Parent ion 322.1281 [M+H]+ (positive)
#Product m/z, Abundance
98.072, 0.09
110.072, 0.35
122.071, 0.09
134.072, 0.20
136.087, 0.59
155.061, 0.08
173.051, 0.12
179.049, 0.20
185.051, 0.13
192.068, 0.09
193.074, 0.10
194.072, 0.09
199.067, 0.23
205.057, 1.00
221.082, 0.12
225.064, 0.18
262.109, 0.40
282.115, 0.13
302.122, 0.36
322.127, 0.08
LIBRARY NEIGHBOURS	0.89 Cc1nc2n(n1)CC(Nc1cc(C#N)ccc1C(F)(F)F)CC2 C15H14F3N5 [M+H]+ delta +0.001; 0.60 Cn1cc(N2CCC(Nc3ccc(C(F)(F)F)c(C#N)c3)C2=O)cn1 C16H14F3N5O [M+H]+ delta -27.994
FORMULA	C15H14F3N5
FRAGMENTS	262.109 C15H12N5+, 205.057 C11H7F2N2+, 136.087 C7H10N3+
GROUPS	aniline nitrogen; nitrile; benzene ring; trifluoromethyl
SMILES	Cc1nc2n(n1)CC(Nc1ccc(C(F)(F)F)c(C#N)c1)CC2
INSTRUMENT	Bruker timsTOF Pro 2
COLLISION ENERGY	40 eV
CCS	173.1
